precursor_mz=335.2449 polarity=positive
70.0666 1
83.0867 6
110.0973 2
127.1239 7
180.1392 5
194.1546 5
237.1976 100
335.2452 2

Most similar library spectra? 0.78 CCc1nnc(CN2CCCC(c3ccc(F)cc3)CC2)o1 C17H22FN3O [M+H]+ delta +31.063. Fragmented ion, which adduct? [M+H]+. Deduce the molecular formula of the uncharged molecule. C18H30N4O2. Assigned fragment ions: 237.1976 C14H25N2O+, 194.1546 C12H20NO+, 180.1392 C11H18NO+, 127.1239 C7H15N2+, 83.0867 C6H11+. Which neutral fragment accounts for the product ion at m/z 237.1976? C4H6N2O. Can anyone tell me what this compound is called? N-{1-[1-(5-ethyl-1,3,4-oxadiazol-2-yl)ethyl]piperidin-4-yl}cyclohexanecarboxamide. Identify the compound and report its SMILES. C1CCCCC1C(=O)NC1CCN(C(C)c2nnc(CC)o2)CC1. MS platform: Bruker timsTOF Pro 2. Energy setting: stepped 20/40/60 eV. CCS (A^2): 188.5.
